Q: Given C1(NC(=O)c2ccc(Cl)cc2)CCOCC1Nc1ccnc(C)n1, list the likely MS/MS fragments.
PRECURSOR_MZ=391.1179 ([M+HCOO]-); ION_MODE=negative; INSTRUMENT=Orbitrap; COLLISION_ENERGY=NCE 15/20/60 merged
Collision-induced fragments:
productMz: 41.9981, intensity: 10, ion: CNO-
productMz: 108.0563, intensity: 27, ion: C5H6N3-
productMz: 111.0003, intensity: 2, ion: C6H4Cl-
productMz: 153.0107, intensity: 3, ion: C8H6ClO-
productMz: 180.0216, intensity: 2, ion: C9H7ClNO-
productMz: 206.0372, intensity: 2, ion: C11H9ClNO-
productMz: 233.1037, intensity: 5, ion: C11H13N4O2-
productMz: 345.1124, intensity: 100, ion: C17H18ClN4O2-
